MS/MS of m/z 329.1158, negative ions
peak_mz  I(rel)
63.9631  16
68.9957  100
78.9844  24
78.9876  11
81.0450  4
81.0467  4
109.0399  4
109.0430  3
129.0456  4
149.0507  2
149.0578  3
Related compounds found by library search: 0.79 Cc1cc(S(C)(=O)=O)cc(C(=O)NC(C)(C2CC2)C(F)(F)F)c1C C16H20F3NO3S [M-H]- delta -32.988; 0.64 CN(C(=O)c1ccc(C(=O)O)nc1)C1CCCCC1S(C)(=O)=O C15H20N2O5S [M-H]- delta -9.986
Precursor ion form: [M-H]-
Formulas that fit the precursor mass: C18H14N6O (+0.5 ppm), C12H21F3N2O3S (+1.8 ppm), C10H24ClN4O4P (+2.1 ppm), C22H18O3 (-7.6 ppm); 62 CHNOPSFCl formulas within 10 ppm
Assigned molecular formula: C12H21F3N2O3S
Q: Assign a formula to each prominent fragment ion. 78.9876 CH3O2S-, 68.9957 CF3-, 63.9631 O2S-
Rings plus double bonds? 2
Inferred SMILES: CN(CC(=O)NCC(F)(F)F)C1CCCCC1S(C)(=O)=O
Instrument: Bruker timsTOF Pro 2
Which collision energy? 60 eV
Collision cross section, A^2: 167.2
